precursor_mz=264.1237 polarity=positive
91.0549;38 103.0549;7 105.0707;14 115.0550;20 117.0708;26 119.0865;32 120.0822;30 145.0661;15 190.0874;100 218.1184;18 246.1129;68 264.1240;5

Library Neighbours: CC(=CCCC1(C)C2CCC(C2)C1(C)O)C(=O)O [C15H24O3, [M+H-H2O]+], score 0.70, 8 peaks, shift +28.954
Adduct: [M+H]+
Formula: C14H17NO4
Fragments: 246.1129 C14H16NO3+; 190.0874 C11H12NO2+; 120.0822 C8H10N+; 119.0865 C9H11+; 91.0549 C7H7+
Smiles: CC1(c2ccccc2)CC(=O)N(CC(O)CO)C1=O
Instrument: Bruker timsTOF Pro 2
Collision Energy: 20/40/60 eV combined
Ccs: 158.8
